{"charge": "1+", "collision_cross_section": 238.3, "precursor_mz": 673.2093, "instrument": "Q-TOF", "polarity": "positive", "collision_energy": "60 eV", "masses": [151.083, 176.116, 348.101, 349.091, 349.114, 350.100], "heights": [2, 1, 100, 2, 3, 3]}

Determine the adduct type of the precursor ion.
[2M+Na]+
What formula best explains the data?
C14H19N3O4S
RDBE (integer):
7
Can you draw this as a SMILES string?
CC1(C(=O)NCc2ccccc2S(N)(=O)=O)CCC(=O)NC1
